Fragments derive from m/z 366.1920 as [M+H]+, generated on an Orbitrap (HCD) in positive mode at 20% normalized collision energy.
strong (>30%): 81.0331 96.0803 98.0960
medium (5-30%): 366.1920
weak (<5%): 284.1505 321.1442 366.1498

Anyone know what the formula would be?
C20H23N5O2
Rings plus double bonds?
12
Any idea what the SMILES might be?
CN1CCC(N(Cc2ccco2)C(=O)c2cccc(-n3cccn3)n2)CC1
